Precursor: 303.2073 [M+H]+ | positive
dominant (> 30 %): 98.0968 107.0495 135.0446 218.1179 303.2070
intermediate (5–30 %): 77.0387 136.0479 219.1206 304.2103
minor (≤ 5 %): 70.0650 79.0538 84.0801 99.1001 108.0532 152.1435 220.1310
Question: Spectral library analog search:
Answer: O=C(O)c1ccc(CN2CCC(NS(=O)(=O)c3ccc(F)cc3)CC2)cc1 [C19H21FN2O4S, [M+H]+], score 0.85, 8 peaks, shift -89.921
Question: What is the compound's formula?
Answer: C18H26N2O2
Question: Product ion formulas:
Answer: 218.1179 C13H16NO2+; 135.0446 C8H7O2+; 107.0495 C7H7O+; 98.0968 C6H12N+; 77.0387 C6H5+
Question: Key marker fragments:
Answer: 77.0387 = phenyl, 70.0650 = pyrrolinium (proline/pyrrolidine immonium)
Question: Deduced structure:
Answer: O=C(O)c1ccc(CN2CCC(CN3CCCCC3)C2)cc1
Question: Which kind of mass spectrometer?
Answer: Bruker timsTOF Pro 2
Question: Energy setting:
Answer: 20/40/60 eV combined
Question: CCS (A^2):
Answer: 170.7
